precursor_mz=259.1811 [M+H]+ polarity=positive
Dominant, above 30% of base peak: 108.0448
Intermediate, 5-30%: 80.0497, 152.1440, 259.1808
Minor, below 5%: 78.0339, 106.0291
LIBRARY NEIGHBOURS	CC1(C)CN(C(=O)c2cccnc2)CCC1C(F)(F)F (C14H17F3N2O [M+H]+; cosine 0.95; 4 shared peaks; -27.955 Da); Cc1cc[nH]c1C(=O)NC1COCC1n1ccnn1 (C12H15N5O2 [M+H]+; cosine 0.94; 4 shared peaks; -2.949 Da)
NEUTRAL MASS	258.1732
FORMULA	C16H22N2O
FRAGMENTS	152.1440 C10H18N+; 108.0448 C6H6NO+; 80.0497 C5H6N+; 78.0339 C5H4N+
GROUPS	amide, pyridine, pyrrolidine
SMILES	C1C(CC2CCCC2)CCN1C(=O)c1cccnc1
INSTRUMENT	Bruker timsTOF Pro 2
COLLISION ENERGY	40 eV
CCS	174.3
